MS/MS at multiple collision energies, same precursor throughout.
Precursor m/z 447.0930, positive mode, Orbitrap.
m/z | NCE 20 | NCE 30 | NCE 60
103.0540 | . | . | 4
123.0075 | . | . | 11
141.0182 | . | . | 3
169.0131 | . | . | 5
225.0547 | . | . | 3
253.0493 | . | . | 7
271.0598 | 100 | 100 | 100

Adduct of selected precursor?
[M+H]+
Formula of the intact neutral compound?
C21H18O11
Predicted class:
Flavonoid glycosides
Canonical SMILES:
O=C(O)C1OC(Oc2cc3oc(-c4ccccc4)cc(=O)c3c(O)c2O)C(O)C(O)C1O
What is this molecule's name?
Baicalin
Which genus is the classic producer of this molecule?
Scutellaria
